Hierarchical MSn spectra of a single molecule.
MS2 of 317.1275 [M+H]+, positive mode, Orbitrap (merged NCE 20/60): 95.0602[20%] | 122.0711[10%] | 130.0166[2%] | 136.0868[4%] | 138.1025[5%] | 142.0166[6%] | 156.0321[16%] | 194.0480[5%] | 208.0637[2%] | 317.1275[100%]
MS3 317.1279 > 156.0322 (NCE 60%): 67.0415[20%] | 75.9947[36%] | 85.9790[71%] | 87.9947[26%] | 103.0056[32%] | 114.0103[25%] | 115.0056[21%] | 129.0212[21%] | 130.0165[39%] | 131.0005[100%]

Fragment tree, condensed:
C15H18ClN6+ -(C9H11N3)-> C6H7ClN3+
{"formula": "C15H17ClN6", "smiles": "C1C2CN(c3ccc(C)nn3)CC2CN1c1ncc(Cl)cn1"}
